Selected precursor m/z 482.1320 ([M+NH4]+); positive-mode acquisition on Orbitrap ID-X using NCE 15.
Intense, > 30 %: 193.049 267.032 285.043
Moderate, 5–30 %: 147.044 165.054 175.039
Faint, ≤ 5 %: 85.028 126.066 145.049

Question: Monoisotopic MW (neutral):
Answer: 464.0988
Question: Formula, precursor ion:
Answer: C18H28NO12S+
Question: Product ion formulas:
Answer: 285.043 C12H13O6S+, 267.032 C12H11O5S+, 193.049 C10H9O4+
Question: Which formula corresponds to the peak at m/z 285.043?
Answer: C12H13O6S+
Question: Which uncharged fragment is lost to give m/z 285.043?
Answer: C6H15NO6
Question: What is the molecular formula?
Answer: C18H24O12S
Question: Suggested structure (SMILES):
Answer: O1C(CO)C(O)C(O)C(O)C1OC1OC=C(C(=O)O)C2C(O)C=C(COC(=O)SC)C12
Question: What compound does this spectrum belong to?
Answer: paederosidic acid
Question: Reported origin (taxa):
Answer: Paederia scandens, Paederia foetida, Saprosma scortechinii
